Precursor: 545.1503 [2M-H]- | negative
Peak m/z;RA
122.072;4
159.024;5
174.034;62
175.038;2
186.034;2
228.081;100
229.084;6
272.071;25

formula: C10H15N3O4S
precursor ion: C20H29N6O8S2-
name: 1-[(1,2-dimethyl-1H-imidazol-4-yl)sulfonyl]pyrrolidine-3-carboxylic acid
smiles: Cc1nc(S(=O)(=O)N2CCC(C(=O)O)C2)cn1C
instrument: Bruker timsTOF Pro 2
collision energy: 60 eV
ccs: 214.7
